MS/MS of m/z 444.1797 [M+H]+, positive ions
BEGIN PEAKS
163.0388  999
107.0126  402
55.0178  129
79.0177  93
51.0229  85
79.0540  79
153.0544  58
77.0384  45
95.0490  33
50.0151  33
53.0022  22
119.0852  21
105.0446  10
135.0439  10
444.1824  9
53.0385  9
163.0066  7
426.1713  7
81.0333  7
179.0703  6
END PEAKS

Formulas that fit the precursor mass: C14H28Cl2FN9O2 (-0.6 ppm), C27H25NO5 (-1.9 ppm), C21H30ClNO7 (+3.0 ppm), C20H30F5NS2 (-3.5 ppm), C21H31Cl2N3O3 (-4.1 ppm); 89 CHNOPSFCl formulas within 5 ppm
Candidate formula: C27H25NO5
What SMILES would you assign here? c12ccccc1N(Cc1cc(C)ccc1C)C(=O)C2(O)CC(=O)c1ccc2c(c1)OCCO2
Instrument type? Orbitrap ID-X, MSn scans merged into one pseudo-MS2
Collision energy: NCE 15/20/40/60 merged
